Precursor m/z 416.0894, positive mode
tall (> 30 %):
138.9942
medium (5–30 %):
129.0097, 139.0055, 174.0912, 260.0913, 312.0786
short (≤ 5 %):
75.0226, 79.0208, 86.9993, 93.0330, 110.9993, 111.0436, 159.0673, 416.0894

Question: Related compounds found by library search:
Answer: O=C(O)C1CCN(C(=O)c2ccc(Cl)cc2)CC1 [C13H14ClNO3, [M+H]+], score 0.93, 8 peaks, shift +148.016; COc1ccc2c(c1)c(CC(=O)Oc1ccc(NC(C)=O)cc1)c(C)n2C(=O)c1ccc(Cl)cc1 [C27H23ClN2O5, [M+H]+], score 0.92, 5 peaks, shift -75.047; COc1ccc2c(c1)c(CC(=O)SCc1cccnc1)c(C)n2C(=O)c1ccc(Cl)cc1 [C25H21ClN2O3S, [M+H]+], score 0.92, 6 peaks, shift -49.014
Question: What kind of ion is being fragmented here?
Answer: [M+H]+
Question: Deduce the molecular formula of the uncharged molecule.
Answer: C21H18ClNO6
Question: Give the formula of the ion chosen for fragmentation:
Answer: C21H19ClNO6+
Question: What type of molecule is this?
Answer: Indoles and derivatives / Benzoylindoles
Question: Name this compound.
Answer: acemetacin
Question: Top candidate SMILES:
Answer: COc1ccc2c(c1)c(CC(=O)OCC(=O)O)c(C)n2C(=O)c1ccc(Cl)cc1
Question: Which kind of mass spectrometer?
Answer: Orbitrap ID-X
Question: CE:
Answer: merged NCE 15/20/60
